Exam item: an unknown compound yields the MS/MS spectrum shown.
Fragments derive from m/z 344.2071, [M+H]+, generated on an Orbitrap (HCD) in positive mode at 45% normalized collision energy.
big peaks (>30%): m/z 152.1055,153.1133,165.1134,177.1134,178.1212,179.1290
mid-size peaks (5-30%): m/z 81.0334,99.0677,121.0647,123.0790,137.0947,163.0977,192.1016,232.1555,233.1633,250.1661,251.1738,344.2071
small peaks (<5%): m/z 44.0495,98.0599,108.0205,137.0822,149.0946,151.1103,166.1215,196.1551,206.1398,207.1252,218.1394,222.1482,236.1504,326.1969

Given [M+H]+, one obtains M = 344.2071 - 1.0073 = 343.1998 Da.
5 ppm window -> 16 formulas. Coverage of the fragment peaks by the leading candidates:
C13H26ClN9 -0.4 ppm, 85%
C18H25N5O2 -2.9 ppm, 100%
C9H27FN9O2P -3.2 ppm, 55%
C10H27ClFN9O -3.8 ppm, 47%
C16H24F3N5 +4.2 ppm, 85%
Evidence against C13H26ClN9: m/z 99.0677 is matched only by C5H9NO+ from C18H25N5O2.
The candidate C18H25N5O2 wins on explained fragment intensity; error -2.9 ppm, RDBE 9.
Interpreting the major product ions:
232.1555 C12H18N5+, loss of C6H8O2
179.1290 C9H15N4+, loss of C9H11NO2
178.1212 C9H14N4+, loss of C9H12NO2
177.1134 C9H13N4+, loss of C9H13NO2
165.1134 C8H13N4+, loss of C10H13NO2
153.1133 C7H13N4+, loss of C11H13NO2
152.1055 C7H12N4+, loss of C11H14NO2
Cleavage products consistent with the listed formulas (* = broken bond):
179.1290 *CCNc1cc(N(C)C)nc(C)n1
178.1212 *CCNc1cc(N(C)C)nc(C)n1
177.1134 *CCNc1cc(N(C)C)nc(C)n1
165.1134 *CNc1cc(N(C)C)nc(C)n1
Compound: O=C(NCCNc1cc(N(C)C)nc(C)n1)C(C)Oc1ccccc1; Formula: C18H25N5O2
